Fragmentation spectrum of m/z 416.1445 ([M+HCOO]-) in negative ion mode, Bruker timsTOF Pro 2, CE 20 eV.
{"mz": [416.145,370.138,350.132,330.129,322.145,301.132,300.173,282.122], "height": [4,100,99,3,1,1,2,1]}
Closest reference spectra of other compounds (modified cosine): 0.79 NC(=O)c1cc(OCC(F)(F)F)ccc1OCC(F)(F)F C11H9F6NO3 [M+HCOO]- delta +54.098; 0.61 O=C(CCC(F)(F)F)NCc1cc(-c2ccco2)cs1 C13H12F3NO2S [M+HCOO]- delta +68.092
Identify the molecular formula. C17H20F3N3O3
Output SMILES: O=C(NC1CC1)C1CCCN(C(=O)c2ccc(OCC(F)(F)F)cn2)C1
